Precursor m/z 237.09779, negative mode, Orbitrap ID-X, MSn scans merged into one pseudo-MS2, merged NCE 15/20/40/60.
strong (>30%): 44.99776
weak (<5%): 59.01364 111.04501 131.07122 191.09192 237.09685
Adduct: [M+HCOO]-
Formula: C8H16O5
Name: Pro-xylane
Smiles: CC(O)CC1OCC(O)C(O)C1O
